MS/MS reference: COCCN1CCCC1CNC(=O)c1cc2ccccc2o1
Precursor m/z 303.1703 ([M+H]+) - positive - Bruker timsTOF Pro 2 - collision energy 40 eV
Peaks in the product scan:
strong (>30%): 110.097 [C7H12N+] 142.123 [C8H16NO+] 145.029 [C9H5O2+]
medium (5-30%): 82.065 [C5H8N+] 84.081 [C5H10N+] 88.075 [C4H10NO+] 114.091 [C6H12NO+] 128.107 [C7H14NO+] 228.102 [C14H14NO2+]
weak (<5%): 67.054 [C5H7+] 89.039 [C7H5+] 98.096 [C6H12N+] 162.055 [C9H8NO2+] 271.145 [C16H19N2O2+] 303.170 [C17H23N2O3+]
